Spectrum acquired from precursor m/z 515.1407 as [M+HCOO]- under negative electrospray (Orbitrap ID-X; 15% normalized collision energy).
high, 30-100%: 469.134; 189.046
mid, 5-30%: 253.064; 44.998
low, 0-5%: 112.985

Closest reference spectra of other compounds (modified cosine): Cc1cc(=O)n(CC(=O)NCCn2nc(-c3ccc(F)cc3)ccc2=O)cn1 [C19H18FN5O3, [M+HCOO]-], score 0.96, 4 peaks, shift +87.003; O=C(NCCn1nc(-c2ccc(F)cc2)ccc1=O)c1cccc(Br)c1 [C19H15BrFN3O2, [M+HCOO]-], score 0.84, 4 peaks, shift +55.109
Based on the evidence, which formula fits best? C23H23FN4O4S
Q: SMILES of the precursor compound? O=C(NCCn1nc(-c2ccc(F)cc2)ccc1=O)c1ccc(S(=O)(=O)N2CCCC2)cc1
